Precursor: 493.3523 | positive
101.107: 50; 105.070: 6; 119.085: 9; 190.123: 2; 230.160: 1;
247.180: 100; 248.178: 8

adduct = [2M+H]+
formula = C15H22N2O
fragments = 247.180 C15H23N2O+, 119.085 C9H11+, 105.070 C8H9+, 101.107 C5H13N2+
smiles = Cc1cccc(CCC(=O)N2CCNC(C)C2)c1
instrument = Bruker timsTOF Pro 2
collision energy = 20/40/60 eV combined
ccs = 218.4
